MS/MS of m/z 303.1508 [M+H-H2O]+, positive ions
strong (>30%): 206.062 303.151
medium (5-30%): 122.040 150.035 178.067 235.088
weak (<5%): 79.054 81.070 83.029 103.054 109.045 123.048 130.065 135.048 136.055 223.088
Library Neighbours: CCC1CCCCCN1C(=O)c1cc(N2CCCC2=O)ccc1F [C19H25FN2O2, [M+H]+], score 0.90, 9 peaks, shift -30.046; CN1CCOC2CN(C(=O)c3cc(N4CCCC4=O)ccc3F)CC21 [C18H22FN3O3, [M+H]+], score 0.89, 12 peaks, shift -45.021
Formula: C17H21FN2O3
Fragments: 206.062 C11H9FNO2+; 178.067 C10H9FNO+; 150.035 C8H5FNO+
Smiles: CC1(O)CCN(C(=O)c2cc(N3CCCC3=O)ccc2F)CC1
Instrument: Bruker timsTOF Pro 2
Collision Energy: stepped 20/40/60 eV
Ccs: 169.9
